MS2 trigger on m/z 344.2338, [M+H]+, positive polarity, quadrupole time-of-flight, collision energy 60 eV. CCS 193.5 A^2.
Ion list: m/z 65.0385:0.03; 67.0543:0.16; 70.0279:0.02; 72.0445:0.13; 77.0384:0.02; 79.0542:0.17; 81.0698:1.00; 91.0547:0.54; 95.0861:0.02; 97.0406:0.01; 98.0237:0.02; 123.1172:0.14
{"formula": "C20H29N3O2", "smiles": "CC(NC(=O)CCNC(=O)NCc1ccccc1)C1CC2CCC1C2", "name": "3-[(benzylcarbamoyl)amino]-N-(1-{bicyclo[2.2.1]heptan-2-yl}ethyl)propanamide"}
